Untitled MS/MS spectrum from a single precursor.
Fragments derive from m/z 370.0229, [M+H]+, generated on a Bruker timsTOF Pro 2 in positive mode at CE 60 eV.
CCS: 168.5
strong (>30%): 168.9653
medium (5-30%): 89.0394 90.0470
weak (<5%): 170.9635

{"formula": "C14H16BrN3O2S", "groups": "thioether; benzene ring; aryl bromide", "smiles": "O=c1[nH]nc(SCc2ccc(Br)cc2)n1CC1CCCO1"}
